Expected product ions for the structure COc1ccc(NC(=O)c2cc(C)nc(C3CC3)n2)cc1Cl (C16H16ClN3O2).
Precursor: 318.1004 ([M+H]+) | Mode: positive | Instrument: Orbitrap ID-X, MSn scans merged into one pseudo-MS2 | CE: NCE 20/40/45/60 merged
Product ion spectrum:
- high [30-100%]: 68.0493; 133.0758; 318.1006
- mid [5-30%]: 41.0386; 66.0337; 92.0493; 134.0835; 300.0900
- low [0-5%]: 65.0385; 93.0571; 118.0524; 132.0681
